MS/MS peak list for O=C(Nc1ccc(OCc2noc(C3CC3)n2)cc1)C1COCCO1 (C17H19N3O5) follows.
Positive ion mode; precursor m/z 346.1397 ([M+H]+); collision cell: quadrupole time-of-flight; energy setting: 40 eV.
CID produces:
87.0448:59
94.0658:9
119.0608:9
122.0608:16
123.0556:29
147.0555:57
162.0669:14
164.0821:100
171.0558:10
188.0826:9
232.1088:16
278.1157:8
